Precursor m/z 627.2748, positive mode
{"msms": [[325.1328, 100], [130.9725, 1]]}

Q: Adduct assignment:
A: [2M+Na]+
Q: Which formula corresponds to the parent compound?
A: C17H19FN2O2
Q: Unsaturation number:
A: 9
Q: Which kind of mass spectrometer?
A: Bruker timsTOF Pro 2
Q: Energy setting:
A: 20/40/60 eV combined
Q: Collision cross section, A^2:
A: 238.4
